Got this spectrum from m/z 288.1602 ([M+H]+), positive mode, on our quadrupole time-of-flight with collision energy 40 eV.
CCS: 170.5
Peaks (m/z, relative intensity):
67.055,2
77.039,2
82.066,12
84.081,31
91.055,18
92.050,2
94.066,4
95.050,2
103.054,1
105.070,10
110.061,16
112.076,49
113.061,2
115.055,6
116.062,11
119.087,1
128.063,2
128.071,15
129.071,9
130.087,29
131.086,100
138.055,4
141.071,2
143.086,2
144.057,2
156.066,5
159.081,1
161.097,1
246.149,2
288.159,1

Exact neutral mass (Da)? 287.1521. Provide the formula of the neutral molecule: C17H21NO3. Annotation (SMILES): Cc1ccc(C=CCC(=O)N2CCC(C(=O)O)CC2)cc1.
